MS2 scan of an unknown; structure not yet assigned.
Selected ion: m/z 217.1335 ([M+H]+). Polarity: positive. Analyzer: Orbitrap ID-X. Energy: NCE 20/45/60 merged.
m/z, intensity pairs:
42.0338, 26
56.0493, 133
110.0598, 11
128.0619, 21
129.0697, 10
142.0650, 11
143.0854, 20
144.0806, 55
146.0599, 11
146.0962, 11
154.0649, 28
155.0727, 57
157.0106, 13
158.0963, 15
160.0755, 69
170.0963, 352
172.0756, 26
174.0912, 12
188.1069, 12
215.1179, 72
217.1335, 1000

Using [M+H]+, the arithmetic 217.1335 - 1.0073 gives 216.1262 Da for M.
Only C13H16N2O is consistent with the accurate mass at 5 ppm (-0.2 ppm, RDBE 7).
Peak-by-peak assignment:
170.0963 C12H12N+, loss of CH5NO
160.0755 C10H10NO+, loss of C3H7N
155.0727 C11H9N+, loss of C2H8NO
144.0806 C10H10N+, loss of C3H7NO
56.0493 C3H6N+, loss of C10H11NO
Bond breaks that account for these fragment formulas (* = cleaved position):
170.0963 *c1ccc(C)cc1C1(*)CCNCC1
Answer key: 5-Methylspiro[indoline-3,4'-piperidin]-2-one (C13H16N2O); SMILES Cc1ccc2c(c1)C1(CCNCC1)C(=O)N2
